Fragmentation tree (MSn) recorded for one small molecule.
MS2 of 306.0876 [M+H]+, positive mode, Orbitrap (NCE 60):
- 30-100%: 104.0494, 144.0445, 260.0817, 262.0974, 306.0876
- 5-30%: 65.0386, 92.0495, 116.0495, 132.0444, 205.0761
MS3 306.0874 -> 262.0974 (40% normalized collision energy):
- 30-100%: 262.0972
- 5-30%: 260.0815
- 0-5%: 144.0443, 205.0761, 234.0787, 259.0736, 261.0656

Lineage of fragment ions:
C17H12N3O3+ -(CO2)-> C16H12N3O+
1. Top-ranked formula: C17H11N3O3
2. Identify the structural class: Benzene and substituted derivatives / Benzoic acids and derivatives
3. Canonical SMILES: O=C(O)c1cccc(Nc2ncnc3c2oc2ccccc23)c1
4. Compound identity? 3-([1]benzofuro[3,2-d]pyrimidin-4-ylamino)benzoic acid
